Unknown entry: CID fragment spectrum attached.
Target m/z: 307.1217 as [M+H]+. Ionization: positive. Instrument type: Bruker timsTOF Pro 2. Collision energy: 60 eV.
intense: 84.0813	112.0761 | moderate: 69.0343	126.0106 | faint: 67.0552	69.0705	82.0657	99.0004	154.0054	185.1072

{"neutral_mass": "306.1135", "fragments": "126.0106 C6H5ClN+; 112.0761 C6H10NO+; 84.0813 C5H10N+; 69.0343 C4H5O+", "formula": "C16H19ClN2O2", "groups": "amide, benzene ring, piperidine, aryl chloride", "smiles": "O=C(Nc1ccccc1Cl)C1CCCN(C(=O)C2CC2)C1", "name": "N-(2-chlorophenyl)-1-cyclopropanecarbonylpiperidine-3-carboxamide"}
